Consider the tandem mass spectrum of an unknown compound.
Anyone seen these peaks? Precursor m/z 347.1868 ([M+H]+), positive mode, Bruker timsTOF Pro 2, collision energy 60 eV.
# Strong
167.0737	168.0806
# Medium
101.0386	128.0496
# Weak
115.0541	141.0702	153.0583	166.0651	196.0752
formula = C21H22N4O
smiles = O=C(c1cc(C2CC2)nc2ccccc12)N1CCCC(n2ccnc2)C1
